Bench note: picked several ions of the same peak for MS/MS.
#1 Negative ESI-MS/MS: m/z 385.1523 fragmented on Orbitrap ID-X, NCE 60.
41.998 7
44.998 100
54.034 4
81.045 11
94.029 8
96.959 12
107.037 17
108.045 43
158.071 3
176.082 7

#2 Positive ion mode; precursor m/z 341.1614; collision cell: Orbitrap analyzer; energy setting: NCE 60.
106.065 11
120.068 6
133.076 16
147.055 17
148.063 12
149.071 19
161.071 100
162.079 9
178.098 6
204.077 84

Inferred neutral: 340.1541 from 385.1523 as [M+HCOO]-, 340.1541 from 341.1614 as [M+H]+
{"formula": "C18H20N4O3", "fragments": "from the [M+HCOO]- precursor, 108.045 C6H6NO-, 81.045 C4H5N2-, 41.998 CNO-", "smiles": "CCOc1ccccc1NC(=O)NCc1ccc(-c2ccnn2C)o1"}
